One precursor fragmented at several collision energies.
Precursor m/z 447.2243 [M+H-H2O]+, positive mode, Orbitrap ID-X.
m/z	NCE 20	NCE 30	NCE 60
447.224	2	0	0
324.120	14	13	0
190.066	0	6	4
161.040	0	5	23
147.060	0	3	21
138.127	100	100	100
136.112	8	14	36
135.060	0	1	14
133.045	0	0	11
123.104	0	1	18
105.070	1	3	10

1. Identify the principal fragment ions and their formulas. 324.120 C20H16F2NO+; 161.040 C10H6FO+; 147.060 C10H8F+; 138.127 C9H16N+; 136.112 C9H14N+; 135.060 C9H8F+; 133.045 C9H6F+; 123.104 C8H13N+
2. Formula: C28H30F2N2O2
3. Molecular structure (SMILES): CC1(C)C=C(CN2CC(=Cc3ccc(F)cc3)C(=O)C(=Cc3ccc(F)cc3)C2)C(C)(C)N1O
